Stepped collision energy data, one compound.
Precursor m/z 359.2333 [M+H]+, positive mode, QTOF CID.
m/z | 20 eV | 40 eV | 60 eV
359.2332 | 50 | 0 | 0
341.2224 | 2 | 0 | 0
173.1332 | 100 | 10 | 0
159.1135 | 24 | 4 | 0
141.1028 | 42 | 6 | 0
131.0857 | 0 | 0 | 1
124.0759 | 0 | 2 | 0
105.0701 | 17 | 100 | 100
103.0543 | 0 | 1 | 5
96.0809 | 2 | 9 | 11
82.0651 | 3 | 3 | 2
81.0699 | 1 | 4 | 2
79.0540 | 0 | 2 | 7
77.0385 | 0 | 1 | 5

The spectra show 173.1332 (C13H17+) as the strongest signal at low energy, with 105.0701 (C8H9+) taking its place at high energy.
FRAGMENTS	173.1332 C13H17+, 159.1135 C7H15N2O2+, 141.1028 C7H13N2O+, 105.0701 C8H9+, 96.0809 C6H10N+
FORMULA	C21H30N2O3
SMILES	Cc1ccccc1C1(C(=O)N2CCCC(O)(CC(N)=O)C2)CCCCC1
